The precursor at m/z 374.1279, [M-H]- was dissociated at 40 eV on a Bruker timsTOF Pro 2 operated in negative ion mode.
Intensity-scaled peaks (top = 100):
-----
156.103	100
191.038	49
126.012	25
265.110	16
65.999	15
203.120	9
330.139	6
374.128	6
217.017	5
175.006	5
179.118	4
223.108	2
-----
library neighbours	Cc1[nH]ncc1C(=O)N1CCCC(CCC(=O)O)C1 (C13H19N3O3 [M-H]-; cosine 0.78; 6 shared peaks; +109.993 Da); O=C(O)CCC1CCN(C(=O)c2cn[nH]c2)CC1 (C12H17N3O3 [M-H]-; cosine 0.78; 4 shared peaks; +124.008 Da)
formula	C19H22ClN3O3
fragments	330.139 C18H21ClN3O-, 217.017 C11H6ClN2O-, 191.038 C10H8ClN2-, 175.006 C9H4ClN2-, 156.103 C8H14NO2-
neutral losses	CO2 (carbon dioxide) to 330.139
groups	carboxylic acid; amide; benzene ring; piperidine; pyrazole; aryl chloride
smiles	Cc1c(C(=O)N2CCCC(CCC(=O)O)C2)cnn1-c1cccc(Cl)c1
